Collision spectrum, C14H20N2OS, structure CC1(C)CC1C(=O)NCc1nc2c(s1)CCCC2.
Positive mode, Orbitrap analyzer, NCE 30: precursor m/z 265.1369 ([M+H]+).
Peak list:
69.0698   7%
79.0542   3%
97.0647   100%
152.0529   79%
169.0796   35%
265.1372   8%
